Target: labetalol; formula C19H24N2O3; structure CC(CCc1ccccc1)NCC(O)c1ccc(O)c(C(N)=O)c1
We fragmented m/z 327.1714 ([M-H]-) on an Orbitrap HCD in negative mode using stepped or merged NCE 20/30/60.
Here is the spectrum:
picco 41.9981 int. 0.18 CNO-, picco 106.0419 int. 0.02 C7H6O-, picco 131.0370 int. 0.10 C8H5NO-, picco 132.0448 int. 0.05 C8H6NO-, picco 133.0527 int. 0.02 C8H7NO-, picco 149.0475 int. 0.08 C8H7NO2-, picco 157.0399 int. 0.14 C9H5N2O-, picco 175.0505 int. 0.13 C9H7N2O2-, picco 176.0582 int. 0.14 C9H8N2O2-, picco 266.1539 int. 0.04 C18H20NO-, picco 291.1491 int. 0.11 C19H19N2O-, picco 309.1596 int. 0.76 C19H21N2O2-, picco 327.1703 int. 1.00 C19H23N2O3-
